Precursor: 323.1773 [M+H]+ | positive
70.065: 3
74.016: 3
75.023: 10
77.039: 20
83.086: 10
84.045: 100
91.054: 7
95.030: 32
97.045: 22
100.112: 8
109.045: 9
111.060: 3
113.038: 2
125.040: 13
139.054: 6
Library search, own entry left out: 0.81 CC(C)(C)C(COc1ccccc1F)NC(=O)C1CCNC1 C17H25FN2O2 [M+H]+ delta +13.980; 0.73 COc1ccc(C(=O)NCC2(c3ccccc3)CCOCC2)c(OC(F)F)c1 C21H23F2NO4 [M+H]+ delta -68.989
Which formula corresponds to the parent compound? C17H23FN2O3
MS2 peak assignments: 125.040 C7H6FO+; 109.045 C7H6F+; 97.045 C6H6F+; 95.030 C6H4F+; 84.045 C4H6NO+; 83.086 C6H11+; 77.039 C6H5+; 75.023 C6H3+
Please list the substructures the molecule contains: amide; lactam; benzene ring; aryl fluoride
Structure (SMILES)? CC(C)(C)C(COc1ccccc1F)NC(=O)C1CCC(=O)N1
Which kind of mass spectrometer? Bruker timsTOF Pro 2
Energy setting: 60 eV
Collision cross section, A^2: 176.1
